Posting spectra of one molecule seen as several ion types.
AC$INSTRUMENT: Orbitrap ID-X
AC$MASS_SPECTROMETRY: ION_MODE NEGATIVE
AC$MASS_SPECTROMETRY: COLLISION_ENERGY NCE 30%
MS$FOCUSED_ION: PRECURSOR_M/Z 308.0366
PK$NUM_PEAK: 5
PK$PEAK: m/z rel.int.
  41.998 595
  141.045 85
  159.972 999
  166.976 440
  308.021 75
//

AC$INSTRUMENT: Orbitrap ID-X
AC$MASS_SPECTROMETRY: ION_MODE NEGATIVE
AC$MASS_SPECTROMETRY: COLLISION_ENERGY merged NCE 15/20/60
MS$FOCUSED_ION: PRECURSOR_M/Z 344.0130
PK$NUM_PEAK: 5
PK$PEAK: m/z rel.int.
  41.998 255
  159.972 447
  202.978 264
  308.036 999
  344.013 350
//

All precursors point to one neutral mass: 309.0439 from 308.0366 as [M-H]-; 309.0436 from 344.0130 as [M+Cl]-.
formula	C14H13Cl2N3O
fragments	from the [M+Cl]- precursor, 308.036 C14H12Cl2N3O-, 202.978 C7H5Cl2N2O-, 159.972 C6H4Cl2N-, 41.998 CNO-
smiles	O=C(NCCc1ccncc1)Nc1ccc(Cl)c(Cl)c1
